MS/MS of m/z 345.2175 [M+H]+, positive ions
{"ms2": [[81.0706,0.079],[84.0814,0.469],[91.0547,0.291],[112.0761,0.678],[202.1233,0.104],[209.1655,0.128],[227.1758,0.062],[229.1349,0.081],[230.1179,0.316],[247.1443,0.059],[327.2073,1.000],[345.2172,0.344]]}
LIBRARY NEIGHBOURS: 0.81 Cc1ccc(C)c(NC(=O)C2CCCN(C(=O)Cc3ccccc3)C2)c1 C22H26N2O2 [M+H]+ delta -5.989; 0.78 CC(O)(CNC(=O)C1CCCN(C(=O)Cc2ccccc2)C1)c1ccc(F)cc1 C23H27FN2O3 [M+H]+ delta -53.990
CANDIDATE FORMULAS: C20H28N2O3 (+0.7 ppm), C15H29ClN6O (+3.2 ppm), C18H33O4P (-4.1 ppm), C18H25FN6 (-6.5 ppm); 27 CHNOPSFCl formulas within 10 ppm
FORMULA: C20H28N2O3
FRAGMENTS: 327.2073 C20H27N2O2+; 230.1179 C14H16NO2+; 112.0761 C6H10NO+; 91.0547 C7H7+; 84.0814 C5H10N+
NEUTRAL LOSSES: H2O (water) to 327.2073
SMILES: C1C(C(=O)NCC2CCCC2O)CCCN1C(=O)Cc1ccccc1
INSTRUMENT: Bruker timsTOF Pro 2
COLLISION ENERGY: 20/40/60 eV combined
CCS: 253.0
